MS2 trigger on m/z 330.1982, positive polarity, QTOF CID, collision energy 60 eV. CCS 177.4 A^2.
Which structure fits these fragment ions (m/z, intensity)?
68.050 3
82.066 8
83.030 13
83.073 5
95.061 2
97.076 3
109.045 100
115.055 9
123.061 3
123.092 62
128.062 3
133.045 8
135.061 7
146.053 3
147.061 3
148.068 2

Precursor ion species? [M+H]+
What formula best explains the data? C19H24FN3O
Resolved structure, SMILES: Cc1n[nH]c(C)c1C(C)C(=O)NCC1(Cc2ccc(F)cc2)CC1
